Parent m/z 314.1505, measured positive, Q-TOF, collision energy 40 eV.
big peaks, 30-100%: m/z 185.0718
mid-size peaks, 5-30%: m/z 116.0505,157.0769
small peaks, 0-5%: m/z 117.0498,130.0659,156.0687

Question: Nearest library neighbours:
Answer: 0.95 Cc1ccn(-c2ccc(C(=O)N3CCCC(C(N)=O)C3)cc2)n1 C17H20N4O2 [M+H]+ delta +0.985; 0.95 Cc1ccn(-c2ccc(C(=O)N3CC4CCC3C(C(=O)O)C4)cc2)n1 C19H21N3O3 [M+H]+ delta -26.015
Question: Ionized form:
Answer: [M+H]+
Question: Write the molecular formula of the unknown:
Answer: C17H19N3O3
Question: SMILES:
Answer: Cc1ccn(-c2ccc(C(=O)N3CCCC3CC(=O)O)cc2)n1
Question: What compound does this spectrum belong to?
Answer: 2-[(2S)-1-[4-(3-methyl-1H-pyrazol-1-yl)benzoyl]pyrrolidin-2-yl]acetic acid
